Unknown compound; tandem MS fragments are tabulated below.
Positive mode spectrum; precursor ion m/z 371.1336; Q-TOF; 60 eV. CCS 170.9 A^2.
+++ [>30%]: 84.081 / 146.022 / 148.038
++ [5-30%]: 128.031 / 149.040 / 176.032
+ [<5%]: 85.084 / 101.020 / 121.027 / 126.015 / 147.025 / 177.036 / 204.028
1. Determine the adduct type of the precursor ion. [M+H]+
2. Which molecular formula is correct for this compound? C16H17F3N4O3
3. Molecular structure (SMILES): Cc1nc(C2CCCCN2C(=O)Cn2cccc(C(F)(F)F)c2=O)no1
